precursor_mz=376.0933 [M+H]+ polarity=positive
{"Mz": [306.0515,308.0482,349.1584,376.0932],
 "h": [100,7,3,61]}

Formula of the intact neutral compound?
C18H15F2N3O2S
Peak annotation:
308.0482 C16H10N3O2S+; 306.0515 C14H10F2N3OS+
Candidate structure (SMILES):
CCCC(=O)Nc1nc2ccc(NC(=O)c3c(F)cccc3F)cc2s1
Instrument:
Bruker timsTOF Pro 2
CE:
20 eV
CCS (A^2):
193.8
